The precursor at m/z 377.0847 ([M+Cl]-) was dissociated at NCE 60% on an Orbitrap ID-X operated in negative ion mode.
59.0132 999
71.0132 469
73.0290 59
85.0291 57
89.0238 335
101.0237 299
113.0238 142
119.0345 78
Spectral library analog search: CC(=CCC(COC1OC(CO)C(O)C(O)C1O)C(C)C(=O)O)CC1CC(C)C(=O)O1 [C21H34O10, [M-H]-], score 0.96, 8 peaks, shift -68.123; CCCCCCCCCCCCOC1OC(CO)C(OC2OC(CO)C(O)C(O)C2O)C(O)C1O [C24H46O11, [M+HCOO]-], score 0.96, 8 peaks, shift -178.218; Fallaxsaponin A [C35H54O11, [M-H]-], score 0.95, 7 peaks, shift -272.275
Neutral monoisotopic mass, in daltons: 342.1162
Possible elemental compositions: C18H24Cl2O2 (-0.1 ppm), C16H20ClFN2O3 (+1.9 ppm), C11H24Cl2N6S (-2.1 ppm), C12H22O11 (-2.7 ppm), C8H18F4N4O6 (-2.8 ppm); 35 CHNOPSFCl formulas within 5 ppm
Molecular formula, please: C12H22O11
Based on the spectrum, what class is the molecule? Organic oxygen compounds / Organooxygen compounds
Structure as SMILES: OCC1OC(OCC2OC(O)(CO)C(O)C2O)C(O)C(O)C1O
